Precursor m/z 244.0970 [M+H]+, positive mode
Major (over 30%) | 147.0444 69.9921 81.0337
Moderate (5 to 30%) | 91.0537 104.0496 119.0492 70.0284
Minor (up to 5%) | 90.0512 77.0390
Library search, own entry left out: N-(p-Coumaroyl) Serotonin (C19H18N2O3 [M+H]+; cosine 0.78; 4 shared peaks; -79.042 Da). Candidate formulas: C14H13NO3 (+0.7 ppm), C11H14FNO4 (-4.0 ppm), C7H18FN3OS2 (+9.0 ppm); 18 CHNOPSFCl formulas within 10 ppm. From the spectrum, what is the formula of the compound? C14H13NO3. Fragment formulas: 147.0444 C9H7O2+, 91.0537 C7H7+, 81.0337 C5H5O+. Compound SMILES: c1coc(CNC(=O)c2ccc3c(c2)CCO3)c1. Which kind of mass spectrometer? Bruker timsTOF Pro 2. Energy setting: 40 eV. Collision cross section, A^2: 153.5.
